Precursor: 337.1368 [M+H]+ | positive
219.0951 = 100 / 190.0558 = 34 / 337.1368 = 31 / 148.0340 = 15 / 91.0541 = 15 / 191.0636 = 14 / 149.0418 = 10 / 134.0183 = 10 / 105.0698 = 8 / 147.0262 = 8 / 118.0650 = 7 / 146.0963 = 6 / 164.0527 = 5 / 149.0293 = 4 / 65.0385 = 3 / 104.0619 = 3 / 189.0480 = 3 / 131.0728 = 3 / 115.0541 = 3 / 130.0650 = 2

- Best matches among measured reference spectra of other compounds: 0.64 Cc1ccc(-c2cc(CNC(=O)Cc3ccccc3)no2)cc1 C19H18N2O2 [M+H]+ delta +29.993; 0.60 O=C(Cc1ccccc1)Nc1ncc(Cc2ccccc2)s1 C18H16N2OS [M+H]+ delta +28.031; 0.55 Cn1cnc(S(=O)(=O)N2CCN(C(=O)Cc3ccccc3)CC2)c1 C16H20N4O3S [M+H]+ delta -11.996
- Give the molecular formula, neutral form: C20H20N2OS
- Predicted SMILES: CCN(C(=O)Cc1ccccc1)c1nc(-c2ccc(C)cc2)cs1
- Which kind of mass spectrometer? Orbitrap ID-X, MSn scans merged into one pseudo-MS2
- Collision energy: merged NCE 20/30/40/60
